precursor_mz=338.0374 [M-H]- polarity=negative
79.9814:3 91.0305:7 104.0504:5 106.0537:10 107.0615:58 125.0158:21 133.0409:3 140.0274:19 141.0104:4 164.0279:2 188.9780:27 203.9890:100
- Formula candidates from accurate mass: C7H13F4N5O2S2 (0.0 ppm), C12H8ClF2N7O (0.0 ppm), C11H17NO7S2 (+0.1 ppm), C14H14ClN3O3S (+0.7 ppm); 107 CHNOPSFCl formulas within 10 ppm
- Top-ranked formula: C14H14ClN3O3S
- What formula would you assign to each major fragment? 203.9890 C7H7ClNO2S-; 188.9780 C7H6ClO2S-; 133.0409 C7H5N2O-; 125.0158 C7H6Cl-; 107.0615 C6H7N2-; 106.0537 C6H6N2-; 104.0504 C7H6N-
- Best-matching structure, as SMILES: c1c(NC(N)=O)cccc1NS(=O)(=O)c1ccc(C)c(Cl)c1
- Which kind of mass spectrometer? Bruker timsTOF Pro 2
- Energy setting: 60 eV
- CCS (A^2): 175.4
